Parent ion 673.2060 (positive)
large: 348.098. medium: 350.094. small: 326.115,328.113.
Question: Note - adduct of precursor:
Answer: [2M+Na]+
Question: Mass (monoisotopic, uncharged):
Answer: 325.1081
Question: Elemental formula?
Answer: C16H20ClNO4
Question: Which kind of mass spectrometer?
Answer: Bruker timsTOF Pro 2
Question: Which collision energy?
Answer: 20 eV
Question: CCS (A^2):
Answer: 242.2
